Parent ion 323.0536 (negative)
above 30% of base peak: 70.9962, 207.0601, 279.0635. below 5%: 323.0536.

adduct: [M-H]-
candidate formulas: C10H19ClF2O5S (-0.3 ppm), C14H14ClFN4S (-0.9 ppm), C12H10F2N6OS (+1.2 ppm), C14H16N2O3S2 (+2.0 ppm), C8H18FO10P (-4.0 ppm); 51 CHNOPSFCl formulas within 5 ppm
formula: C14H16N2O3S2
fragments: 279.0635 C13H15N2OS2-
groups: carboxylic acid; amide; thiophene; thiazole
smiles: CCc1sc(C(=O)NCc2nc(C)c(C(=O)O)s2)cc1C
instrument: Orbitrap ID-X
collision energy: 20% (normalized)
